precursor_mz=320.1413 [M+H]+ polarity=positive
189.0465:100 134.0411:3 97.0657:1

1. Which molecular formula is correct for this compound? C16H18FN3O3
2. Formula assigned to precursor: C16H19FN3O3+
3. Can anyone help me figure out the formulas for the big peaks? 189.0465 C10H6FN2O+
4. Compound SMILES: O=C(NC1(CO)CCOCC1)c1ccn(-c2cccc(F)c2)n1
5. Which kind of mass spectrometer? Bruker timsTOF Pro 2
6. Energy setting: 40 eV
